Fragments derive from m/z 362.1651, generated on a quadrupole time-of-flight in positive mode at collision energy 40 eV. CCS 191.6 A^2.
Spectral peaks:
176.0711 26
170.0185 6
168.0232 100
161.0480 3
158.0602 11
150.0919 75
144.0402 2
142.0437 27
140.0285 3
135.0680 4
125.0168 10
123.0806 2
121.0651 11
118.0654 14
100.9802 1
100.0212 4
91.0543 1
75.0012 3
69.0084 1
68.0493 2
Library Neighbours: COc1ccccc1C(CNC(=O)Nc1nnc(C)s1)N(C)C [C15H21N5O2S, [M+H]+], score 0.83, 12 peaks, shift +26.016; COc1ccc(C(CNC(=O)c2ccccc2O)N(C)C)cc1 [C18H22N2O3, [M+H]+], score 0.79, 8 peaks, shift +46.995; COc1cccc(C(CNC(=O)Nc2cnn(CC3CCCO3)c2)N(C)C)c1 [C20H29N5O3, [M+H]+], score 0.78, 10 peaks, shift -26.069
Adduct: [M+H]+
Formula: C17H23N5O2S
Rdbe: 9
Smiles: COc1ccc(C(CNC(=O)Nc2nnc(C3CC3)s2)N(C)C)cc1
